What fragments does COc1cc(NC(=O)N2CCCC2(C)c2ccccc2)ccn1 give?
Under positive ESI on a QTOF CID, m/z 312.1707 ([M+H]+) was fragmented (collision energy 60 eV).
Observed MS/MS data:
82.0534 | 22 (C4H6N2+); 91.0301 | 18 (C5H3N2+); 91.0553 | 99 (C7H7+); 93.0455 | 90 (C5H5N2+); 103.0550 | 23 (C8H7+); 105.0707 | 52 (C8H9+); 108.0325 | 26 (C5H4N2O+); 110.0483 | 46 (C5H6N2O+); 115.0549 | 65 (C9H7+); 117.0706 | 100 (C9H9+); 119.0247 | 97 (C6H3N2O+); 125.0717 | 63 (C6H9N2O+); 128.0625 | 28 (C10H8+); 129.0704 | 32 (C10H9+); 130.0782 | 51 (C10H10+); 136.0274 | 31 (C6H4N2O2+); 143.0860 | 12 (C11H11+); 145.1022 | 26 (C11H13+); 146.0976 | 69 (C10H12N+); 151.0508 | 93 (C7H7N2O2+)
Collision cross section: 173.7
